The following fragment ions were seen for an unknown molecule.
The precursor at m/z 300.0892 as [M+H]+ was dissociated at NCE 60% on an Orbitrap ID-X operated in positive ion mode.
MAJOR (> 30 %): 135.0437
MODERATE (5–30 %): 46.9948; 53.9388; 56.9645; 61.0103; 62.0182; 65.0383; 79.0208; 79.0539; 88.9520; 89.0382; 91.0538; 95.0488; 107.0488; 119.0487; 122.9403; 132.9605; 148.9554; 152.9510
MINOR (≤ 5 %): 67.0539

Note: [M+H]+ assumed; M = 300.0892 - 1.0073 = 299.0819 Da.
5 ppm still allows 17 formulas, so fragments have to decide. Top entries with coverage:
C14H10FN5O2 +0.2 ppm, 67%
C15H14N3O2P -1.5 ppm, 67%
C13H17NO5S -2.7 ppm, 85%
For C13H17NO5S, m/z 62.0182 corresponds to C2H6S+; C14H10FN5O2 offers no such fragment.
Consensus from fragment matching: C13H17NO5S (-2.7 ppm error, RDBE 6).
Taking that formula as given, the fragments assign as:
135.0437 C8H7O2+, loss of C5H11NO3S
119.0487 C8H7O+, loss of C5H11NO4S
107.0488 C7H7O+, loss of C6H11NO4S
95.0488 C6H7O+, loss of C7H11NO4S
91.0538 C7H7+, loss of C6H11NO5S; benzyl/tropylium
79.0539 C6H7+, loss of C7H11NO5S
79.0208 C2H7OS+, loss of C11H11NO4
62.0182 C2H6S+, loss of C11H12NO5
46.9948 CH3S+, loss of C12H15NO5
The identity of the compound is O=C(O)c1cccc(CNS(=O)(=O)CC2CCCO2)c1, formula C13H17NO5S.
